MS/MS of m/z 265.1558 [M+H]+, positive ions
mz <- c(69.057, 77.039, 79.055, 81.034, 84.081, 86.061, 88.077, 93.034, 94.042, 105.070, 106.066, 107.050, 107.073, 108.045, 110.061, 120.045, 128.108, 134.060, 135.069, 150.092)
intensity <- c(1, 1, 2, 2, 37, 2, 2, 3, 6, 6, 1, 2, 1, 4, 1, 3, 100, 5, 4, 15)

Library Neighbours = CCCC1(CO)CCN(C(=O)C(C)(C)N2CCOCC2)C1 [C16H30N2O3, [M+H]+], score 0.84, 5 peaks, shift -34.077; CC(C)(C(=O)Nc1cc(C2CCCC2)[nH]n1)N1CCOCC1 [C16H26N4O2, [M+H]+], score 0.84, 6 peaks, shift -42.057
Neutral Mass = 264.1474
Candidate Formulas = C14H20N2O3 (+4.3 ppm), C14H20F4 (-6.0 ppm), C8H21N6O2P (+8.2 ppm), C9H18F2N6O (-9.4 ppm); 12 CHNOPSFCl formulas within 10 ppm
Formula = C14H20N2O3
Smiles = CC(C)(C(=O)Nc1ccc(O)cc1)N1CCOCC1
Instrument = Bruker timsTOF Pro 2
Collision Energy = 60 eV
